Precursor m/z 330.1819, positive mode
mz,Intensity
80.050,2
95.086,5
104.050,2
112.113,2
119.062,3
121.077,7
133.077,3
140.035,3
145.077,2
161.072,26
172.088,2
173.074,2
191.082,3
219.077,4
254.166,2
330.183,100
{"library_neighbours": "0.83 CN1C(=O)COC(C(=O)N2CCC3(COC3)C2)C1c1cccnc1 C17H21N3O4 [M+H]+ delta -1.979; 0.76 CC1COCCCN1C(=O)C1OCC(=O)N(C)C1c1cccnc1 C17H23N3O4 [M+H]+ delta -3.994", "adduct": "[M+H]+", "neutral_mass": "329.1739", "formula": "C18H23N3O3", "smiles": "C1(c2cccnc2)C(C(=O)N2CC3(CCCC3)C2)OCC(=O)N1C", "name": "rac-(5R,6S)-6-{2-azaspiro[3.4]octane-2-carbonyl}-4-methyl-5-(pyridin-3-yl)morpholin-3-one", "instrument": "Bruker timsTOF Pro 2", "collision_energy": "stepped 20/40/60 eV", "ccs": "188.2"}
